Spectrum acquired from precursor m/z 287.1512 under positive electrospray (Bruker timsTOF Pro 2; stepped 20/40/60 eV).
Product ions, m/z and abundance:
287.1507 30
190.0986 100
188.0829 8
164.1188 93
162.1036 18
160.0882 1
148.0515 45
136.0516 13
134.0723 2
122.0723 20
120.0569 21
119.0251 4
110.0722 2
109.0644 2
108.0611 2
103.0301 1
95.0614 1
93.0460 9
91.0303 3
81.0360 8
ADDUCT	[M+H]+
FORMULA	C15H18N4O2
SMILES	O=C(NCc1ccoc1)Nc1cccnc1N1CCCC1
